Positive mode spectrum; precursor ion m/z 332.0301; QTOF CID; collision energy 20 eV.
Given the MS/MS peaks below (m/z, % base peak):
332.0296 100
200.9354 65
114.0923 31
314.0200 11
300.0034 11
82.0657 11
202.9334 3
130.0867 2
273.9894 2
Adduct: [M+H]+
Formula: C13H15BrFNO3
Groups: amide; alcohol; methoxy; benzene ring; pyrrolidine; aryl fluoride; aryl bromide
Name: [(2S,4R)-1-(3-bromo-4-fluorobenzoyl)-4-methoxypyrrolidin-2-yl]methanol
Smiles: COC1CC(CO)N(C(=O)c2ccc(F)c(Br)c2)C1
